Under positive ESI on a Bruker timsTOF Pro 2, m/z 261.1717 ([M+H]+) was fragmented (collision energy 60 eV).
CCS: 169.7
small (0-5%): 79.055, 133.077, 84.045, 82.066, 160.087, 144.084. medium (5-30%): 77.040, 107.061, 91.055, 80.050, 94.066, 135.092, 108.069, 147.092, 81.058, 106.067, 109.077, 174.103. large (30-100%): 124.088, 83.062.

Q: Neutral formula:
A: C14H20N4O
Q: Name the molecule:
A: 6-cyclopropyl-5-[(2,6-dimethylpyrimidin-4-yl)amino]piperidin-2-one
Q: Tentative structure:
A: Cc1cc(NC2CCC(=O)NC2C2CC2)nc(C)n1
